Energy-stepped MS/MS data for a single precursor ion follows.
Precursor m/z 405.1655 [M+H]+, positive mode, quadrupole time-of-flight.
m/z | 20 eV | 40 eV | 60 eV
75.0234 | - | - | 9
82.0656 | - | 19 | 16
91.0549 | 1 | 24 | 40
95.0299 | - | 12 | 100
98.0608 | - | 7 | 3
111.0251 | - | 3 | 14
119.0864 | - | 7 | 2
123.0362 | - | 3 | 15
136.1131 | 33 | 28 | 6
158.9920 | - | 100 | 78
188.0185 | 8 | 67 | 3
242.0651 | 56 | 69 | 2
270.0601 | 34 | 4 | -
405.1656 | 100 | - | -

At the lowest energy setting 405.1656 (C21H26FN2O3S+) is the base peak; at the highest, 95.0299 (C6H4F+) is.
FRAGMENTS	270.0601 C12H13FNO3S+; 242.0651 C11H13FNO2S+; 188.0185 C7H7FNO2S+; 158.9920 C6H4FO2S+; 95.0299 C6H4F+; 82.0656 C5H8N+
FORMULA	C21H25FN2O3S
SMILES	O=C(NCCCc1ccccc1)C1CCN(S(=O)(=O)c2ccccc2F)CC1
